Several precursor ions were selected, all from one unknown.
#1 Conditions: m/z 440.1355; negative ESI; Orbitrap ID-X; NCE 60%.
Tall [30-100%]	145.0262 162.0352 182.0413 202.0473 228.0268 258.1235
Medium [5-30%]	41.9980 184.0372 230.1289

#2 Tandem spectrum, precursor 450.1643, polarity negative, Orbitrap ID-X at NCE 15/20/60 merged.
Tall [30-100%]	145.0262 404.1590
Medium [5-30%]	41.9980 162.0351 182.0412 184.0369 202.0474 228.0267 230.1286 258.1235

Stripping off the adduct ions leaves 405.1661 from 440.1355 as [M+Cl]-; 405.1661 from 450.1643 as [M+HCOO]-.
Elemental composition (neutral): C21H22F3N3O2. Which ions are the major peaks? from the [M+Cl]- precursor, 230.1289 C13H16N3O-; 184.0372 C9H5F3N-; 41.9980 CNO-. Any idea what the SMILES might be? O=C(CNC(=O)c1cccc(C(F)(F)F)c1)NC1CCN(Cc2ccccc2)C1.
